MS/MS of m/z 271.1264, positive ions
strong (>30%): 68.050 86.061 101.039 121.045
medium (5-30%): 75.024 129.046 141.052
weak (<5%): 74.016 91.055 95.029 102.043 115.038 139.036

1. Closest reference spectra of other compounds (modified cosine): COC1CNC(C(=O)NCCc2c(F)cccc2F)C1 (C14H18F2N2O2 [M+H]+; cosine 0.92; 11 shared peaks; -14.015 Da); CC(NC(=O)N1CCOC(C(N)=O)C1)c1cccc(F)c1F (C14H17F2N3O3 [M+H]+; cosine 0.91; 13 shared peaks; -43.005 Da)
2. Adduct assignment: [M+H]+
3. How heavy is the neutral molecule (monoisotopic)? 270.1180
4. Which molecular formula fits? C13H16F2N2O2
5. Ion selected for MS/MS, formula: C13H17F2N2O2+
6. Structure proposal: O=C(NCCc1c(F)cccc1F)C1CC(O)CN1
7. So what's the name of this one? N-[2-(2,6-difluorophenyl)ethyl]-4-hydroxypyrrolidine-2-carboxamide
8. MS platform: Bruker timsTOF Pro 2
9. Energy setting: 60 eV
